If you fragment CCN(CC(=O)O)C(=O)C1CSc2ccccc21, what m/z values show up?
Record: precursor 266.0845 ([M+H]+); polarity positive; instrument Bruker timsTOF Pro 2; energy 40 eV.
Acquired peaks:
strong (>30%): 91.0543 [C7H7+] 135.0265 [C8H7S+]
medium (5-30%): 137.0222 [C7H5O3+]
weak (<5%): 104.0708 [C4H10NO2+]
